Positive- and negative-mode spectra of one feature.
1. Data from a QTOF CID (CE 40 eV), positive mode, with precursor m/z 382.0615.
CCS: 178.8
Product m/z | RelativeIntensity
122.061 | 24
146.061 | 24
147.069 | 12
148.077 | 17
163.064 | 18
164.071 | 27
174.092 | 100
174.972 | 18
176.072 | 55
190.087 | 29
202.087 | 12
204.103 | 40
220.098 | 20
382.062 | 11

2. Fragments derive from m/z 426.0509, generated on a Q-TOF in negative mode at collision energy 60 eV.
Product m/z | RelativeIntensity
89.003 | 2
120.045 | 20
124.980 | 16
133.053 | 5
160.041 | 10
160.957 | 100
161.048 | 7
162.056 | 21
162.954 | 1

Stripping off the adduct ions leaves 381.0542 from 382.0615 as [M+H]+; 381.0527 from 426.0509 as [M+HCOO]-.
What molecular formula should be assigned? C18H17Cl2NO4. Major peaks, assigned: from the [M+HCOO]- precursor, 162.056 C9H8NO2-, 160.957 C6H3Cl2O-, 160.041 C9H6NO2-, 124.980 C6H2ClO-, 120.045 C7H6NO-. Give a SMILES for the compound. O=C1CCc2ccc(OCC(O)COc3ccc(Cl)cc3Cl)cc2N1.
